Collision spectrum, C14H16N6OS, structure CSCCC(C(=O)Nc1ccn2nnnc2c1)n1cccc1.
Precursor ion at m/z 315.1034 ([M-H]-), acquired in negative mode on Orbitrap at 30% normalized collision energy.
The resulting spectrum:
|| ProductMz || abundance [%] ||
|| 41.9980 || 8 ||
|| 46.9956 || 23 ||
|| 66.0344 || 12 ||
|| 77.0140 || 8 ||
|| 78.0219 || 5 ||
|| 105.0332 || 4 ||
|| 106.0406 || 14 ||
|| 132.0200 || 65 ||
|| 133.0278 || 64 ||
|| 145.0406 || 5 ||
|| 158.0608 || 8 ||
|| 172.0515 || 10 ||
|| 173.0595 || 4 ||
|| 185.0718 || 25 ||
|| 212.0833 || 3 ||
|| 233.0768 || 4 ||
|| 239.0940 || 100 ||
|| 287.0983 || 8 ||
|| 315.1038 || 8 ||
